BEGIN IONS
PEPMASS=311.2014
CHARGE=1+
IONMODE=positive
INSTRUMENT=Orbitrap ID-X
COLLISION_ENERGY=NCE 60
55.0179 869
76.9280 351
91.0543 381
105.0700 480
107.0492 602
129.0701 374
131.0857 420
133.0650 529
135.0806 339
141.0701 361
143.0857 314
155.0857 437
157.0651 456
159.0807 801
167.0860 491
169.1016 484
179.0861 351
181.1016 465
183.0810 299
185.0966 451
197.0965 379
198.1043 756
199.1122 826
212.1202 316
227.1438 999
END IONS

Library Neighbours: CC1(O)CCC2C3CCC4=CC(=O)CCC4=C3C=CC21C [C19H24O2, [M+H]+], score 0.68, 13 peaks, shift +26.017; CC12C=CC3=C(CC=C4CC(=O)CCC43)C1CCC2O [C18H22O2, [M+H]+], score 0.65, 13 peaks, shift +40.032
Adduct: [M+H]+
Formula: C21H26O2
